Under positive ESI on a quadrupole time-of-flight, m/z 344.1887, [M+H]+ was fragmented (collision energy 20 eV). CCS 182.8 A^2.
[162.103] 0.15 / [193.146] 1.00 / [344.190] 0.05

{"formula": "C18H22FN5O", "name": "1-[(3-fluorophenyl)methyl]-3-methyl-3-[1-(pyridazin-3-yl)piperidin-3-yl]urea", "smiles": "N(Cc1cccc(F)c1)C(=O)N(C)C1CCCN(c2cccnn2)C1"}
